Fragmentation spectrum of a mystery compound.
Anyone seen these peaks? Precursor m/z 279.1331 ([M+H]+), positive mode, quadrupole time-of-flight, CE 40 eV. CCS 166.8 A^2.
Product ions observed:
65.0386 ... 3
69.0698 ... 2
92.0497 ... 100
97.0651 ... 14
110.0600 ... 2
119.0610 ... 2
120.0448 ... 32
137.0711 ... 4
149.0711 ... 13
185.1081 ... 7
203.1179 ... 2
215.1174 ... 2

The [M+H]+ assignment implies a neutral mass of 279.1331 - 1.0073 = 278.1258 Da.
Accurate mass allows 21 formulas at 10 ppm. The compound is C14H18N2O4 (-3.0 ppm, 7 rings plus double bonds).
Working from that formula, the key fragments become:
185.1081 C12H13N2+, loss of C2H6O4
149.0711 C8H9N2O+, loss of C6H10O3
120.0448 C7H6NO+, loss of C7H13NO3
97.0651 C6H9O+, loss of C8H10N2O3
92.0497 C6H6N+, loss of C8H13NO4
Final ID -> Cc1cccc(C(=O)NCC2(C(=O)O)CCOCC2)n1 | C14H18N2O4
Isomers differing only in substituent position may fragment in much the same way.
